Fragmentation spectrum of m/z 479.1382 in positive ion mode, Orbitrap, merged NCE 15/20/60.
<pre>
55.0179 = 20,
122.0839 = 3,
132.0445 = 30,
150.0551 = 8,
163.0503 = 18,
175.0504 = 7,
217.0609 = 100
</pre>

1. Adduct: [M+H]+
2. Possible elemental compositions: C24H22N4O5S (-0.3 ppm), C19H29Cl2N4O4P (+1.2 ppm), C22H19ClF4N6 (+2.8 ppm), C25H23N2O6P (+3.2 ppm), C29H28Cl2S (+4.3 ppm); 195 CHNOPSFCl formulas within 5 ppm
3. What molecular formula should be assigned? C24H22N4O5S
4. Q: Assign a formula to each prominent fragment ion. 217.0609 C11H9N2O3+; 132.0445 C8H6NO+; 55.0179 C3H3O+
5. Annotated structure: Cc1ccc(NC(=O)CCn2c(=O)[nH]c(=O)c3ccccc32)cc1NS(=O)(=O)c1ccccc1
